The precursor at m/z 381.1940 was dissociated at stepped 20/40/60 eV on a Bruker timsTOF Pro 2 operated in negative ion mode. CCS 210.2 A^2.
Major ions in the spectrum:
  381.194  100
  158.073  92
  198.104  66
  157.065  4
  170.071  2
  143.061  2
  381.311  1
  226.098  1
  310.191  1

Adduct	[M-H]-
Fragments	198.104 C12H12N3-; 158.073 C9H8N3-
Formula	C21H26N4O3
Groups	amide, alcohol, benzene ring, pyrazole
Smiles	CC1CC(NC(=O)C(=O)Nc2cc(-c3ccccc3)nn2C2CC2)CCC1O
